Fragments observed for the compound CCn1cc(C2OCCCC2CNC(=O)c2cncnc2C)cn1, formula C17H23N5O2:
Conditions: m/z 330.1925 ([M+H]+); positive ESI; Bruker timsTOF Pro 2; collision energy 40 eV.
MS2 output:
mz  Rel. Int.  Annotation
94.065  0.16  C6H8N+
97.065  0.23  C6H9O+
107.061  0.12  C6H7N2+
109.076  0.40  C6H9N2+
121.040  0.38  C6H5N2O+
121.076  0.11  C7H9N2+
147.092  0.12  C9H11N2+
149.108  1.00  C9H13N2+
175.124  0.15  C11H15N2+
181.134  0.44  C10H17N2O+
193.135  0.25  C11H17N2O+
CCS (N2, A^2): 184.9
